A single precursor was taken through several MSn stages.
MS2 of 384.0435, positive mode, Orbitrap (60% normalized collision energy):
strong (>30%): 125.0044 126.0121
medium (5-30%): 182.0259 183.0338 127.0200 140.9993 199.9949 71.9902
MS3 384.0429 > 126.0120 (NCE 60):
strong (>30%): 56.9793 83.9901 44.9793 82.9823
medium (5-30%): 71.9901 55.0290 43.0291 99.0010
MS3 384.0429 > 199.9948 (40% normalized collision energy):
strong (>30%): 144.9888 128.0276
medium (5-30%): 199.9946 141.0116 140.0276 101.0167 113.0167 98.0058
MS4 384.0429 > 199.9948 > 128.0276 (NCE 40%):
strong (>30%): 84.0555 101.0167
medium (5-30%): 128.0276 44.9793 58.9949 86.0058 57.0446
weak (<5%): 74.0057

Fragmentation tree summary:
C13H14N5O5S2+ -(C9H10N2O5S)-> C4H4N3S+
- Precursor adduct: [M+H]+
- Formula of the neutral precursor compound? C13H13N5O5S2
- Which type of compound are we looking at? Lactams / Beta lactams
- Name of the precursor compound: ceftizoxime
- Inferred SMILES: CON=C(C(=O)NC1C(=O)N2C(C(=O)O)=CCSC12)c1csc(N)n1
